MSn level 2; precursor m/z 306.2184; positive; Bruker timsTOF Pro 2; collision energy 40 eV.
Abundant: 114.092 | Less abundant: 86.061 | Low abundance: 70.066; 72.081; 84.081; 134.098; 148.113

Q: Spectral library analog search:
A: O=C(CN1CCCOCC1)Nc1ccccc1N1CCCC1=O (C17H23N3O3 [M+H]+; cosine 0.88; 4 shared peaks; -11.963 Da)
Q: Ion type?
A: [M+H]+
Q: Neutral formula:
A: C17H27N3O2
Q: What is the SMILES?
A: C(CN(C)CC(=O)Nc1cccc(CC)c1)N1CCOCC1
Q: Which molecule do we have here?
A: N-(3-ethylphenyl)-2-{methyl[2-(morpholin-4-yl)ethyl]amino}acetamide
